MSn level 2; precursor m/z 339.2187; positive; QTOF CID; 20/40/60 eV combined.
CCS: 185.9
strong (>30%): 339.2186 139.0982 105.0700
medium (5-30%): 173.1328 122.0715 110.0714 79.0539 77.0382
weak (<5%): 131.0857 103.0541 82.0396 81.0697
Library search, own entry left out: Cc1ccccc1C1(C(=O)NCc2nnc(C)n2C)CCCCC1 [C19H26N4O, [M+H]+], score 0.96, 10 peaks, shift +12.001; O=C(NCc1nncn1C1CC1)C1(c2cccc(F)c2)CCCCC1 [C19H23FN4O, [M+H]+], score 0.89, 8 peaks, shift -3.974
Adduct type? [M+H]+
What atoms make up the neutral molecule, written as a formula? C20H26N4O
Elemental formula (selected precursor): C20H27N4O+
SMILES: Cc1ccccc1C1(C(=O)NCc2nnc3n2CCC3)CCCCC1
